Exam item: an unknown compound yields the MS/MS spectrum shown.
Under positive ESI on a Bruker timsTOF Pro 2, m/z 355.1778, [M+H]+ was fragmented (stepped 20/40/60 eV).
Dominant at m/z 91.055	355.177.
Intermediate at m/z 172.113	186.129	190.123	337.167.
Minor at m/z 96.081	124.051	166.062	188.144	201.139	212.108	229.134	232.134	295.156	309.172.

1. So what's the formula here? C19H22N4O3
2. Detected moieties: alcohol, tertiary amine, benzene ring, piperidine
3. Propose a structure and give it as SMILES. Cc1nc(-c2noc(CC3(O)CCCN(Cc4ccccc4)C3)n2)co1
4. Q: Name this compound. 1-benzyl-3-{[3-(2-methyl-1,3-oxazol-4-yl)-1,2,4-oxadiazol-5-yl]methyl}piperidin-3-ol
